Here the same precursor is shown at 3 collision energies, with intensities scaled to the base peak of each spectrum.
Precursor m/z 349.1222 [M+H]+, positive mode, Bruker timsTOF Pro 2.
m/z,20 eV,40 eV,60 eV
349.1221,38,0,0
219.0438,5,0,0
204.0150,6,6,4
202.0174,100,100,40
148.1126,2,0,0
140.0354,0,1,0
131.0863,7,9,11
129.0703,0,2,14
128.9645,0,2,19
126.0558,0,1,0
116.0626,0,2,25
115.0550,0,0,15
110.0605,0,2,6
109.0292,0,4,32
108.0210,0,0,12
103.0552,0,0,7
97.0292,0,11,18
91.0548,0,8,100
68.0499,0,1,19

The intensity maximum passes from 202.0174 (C7H8NO4S+) at low energy to 91.0548 (C7H7+) at high energy.
Write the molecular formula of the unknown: C17H20N2O4S. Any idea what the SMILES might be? CNS(=O)(=O)c1cc(C(=O)NCC2(c3ccccc3)CC2)c(C)o1.
